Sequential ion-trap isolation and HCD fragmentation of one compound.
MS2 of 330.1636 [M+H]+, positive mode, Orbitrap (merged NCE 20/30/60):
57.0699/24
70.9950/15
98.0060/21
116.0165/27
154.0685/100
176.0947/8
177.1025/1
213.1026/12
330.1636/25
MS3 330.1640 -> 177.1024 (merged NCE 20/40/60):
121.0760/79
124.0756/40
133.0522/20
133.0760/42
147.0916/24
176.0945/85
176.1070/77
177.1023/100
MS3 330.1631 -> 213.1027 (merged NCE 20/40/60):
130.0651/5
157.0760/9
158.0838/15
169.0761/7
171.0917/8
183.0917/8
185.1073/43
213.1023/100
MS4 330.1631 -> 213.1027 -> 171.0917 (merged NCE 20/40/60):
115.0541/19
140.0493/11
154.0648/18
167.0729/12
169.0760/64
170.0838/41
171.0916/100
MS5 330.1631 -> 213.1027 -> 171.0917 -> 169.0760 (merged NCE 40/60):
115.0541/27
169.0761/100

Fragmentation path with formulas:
C18H24N3OS+ -(C8H11NS)-> C10H13N2O+
State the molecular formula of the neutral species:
C18H23N3OS
Propose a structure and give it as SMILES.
CC(C)(C)c1nc(CNc2ccc3c(c2)CCCC(=O)N3)cs1
